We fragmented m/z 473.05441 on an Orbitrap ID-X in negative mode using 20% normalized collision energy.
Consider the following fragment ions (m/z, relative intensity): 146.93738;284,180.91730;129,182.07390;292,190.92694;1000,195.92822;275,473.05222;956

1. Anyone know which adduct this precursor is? [M-H]-
2. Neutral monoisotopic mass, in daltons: 474.0621
3. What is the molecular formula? C18H23ClN4O3S3
4. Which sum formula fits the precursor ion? C18H22ClN4O3S3-
5. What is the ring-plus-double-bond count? 9
6. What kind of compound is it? Organoheterocyclic compounds > Piperidines > Piperidinecarboxylic acids and derivatives
7. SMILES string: CCN1CCc2nc(NC(=O)C3CCN(S(=O)(=O)c4ccc(Cl)s4)CC3)sc2C1
